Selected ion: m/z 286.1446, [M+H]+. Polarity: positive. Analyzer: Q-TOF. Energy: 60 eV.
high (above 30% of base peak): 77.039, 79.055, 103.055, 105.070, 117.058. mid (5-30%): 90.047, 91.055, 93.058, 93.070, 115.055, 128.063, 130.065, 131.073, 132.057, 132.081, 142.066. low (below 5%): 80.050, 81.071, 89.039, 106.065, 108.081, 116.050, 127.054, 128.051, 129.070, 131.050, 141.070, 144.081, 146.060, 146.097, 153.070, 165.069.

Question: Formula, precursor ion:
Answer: C17H20NO3+
Question: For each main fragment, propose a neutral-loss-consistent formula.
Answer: 105.070 C8H9+, 103.055 C8H7+, 77.039 C6H5+
Question: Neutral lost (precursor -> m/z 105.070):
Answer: C9H11NO3
Question: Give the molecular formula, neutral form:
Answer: C17H19NO3
Question: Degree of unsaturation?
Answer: 9
Question: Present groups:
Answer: carboxylic acid; amide; benzene ring; piperidine
Question: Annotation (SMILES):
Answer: O=C(O)C1CC12CCN(C(=O)C1Cc3ccccc31)CC2
